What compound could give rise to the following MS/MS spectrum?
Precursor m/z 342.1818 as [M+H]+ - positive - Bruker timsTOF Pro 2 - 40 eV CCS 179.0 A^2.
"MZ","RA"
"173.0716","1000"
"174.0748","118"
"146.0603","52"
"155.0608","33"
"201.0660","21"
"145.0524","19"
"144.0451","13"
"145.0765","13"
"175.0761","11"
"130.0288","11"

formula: C19H23N3O3
rdbe: 10
smiles: C(C(=O)N(CC1CCOC1)C1CC1)n1nc(C)c2ccccc2c1=O
